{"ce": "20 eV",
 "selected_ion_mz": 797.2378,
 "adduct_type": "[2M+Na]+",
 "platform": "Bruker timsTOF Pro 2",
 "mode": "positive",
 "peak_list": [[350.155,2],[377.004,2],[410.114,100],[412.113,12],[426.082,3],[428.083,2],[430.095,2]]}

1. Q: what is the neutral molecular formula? C21H22ClNO4
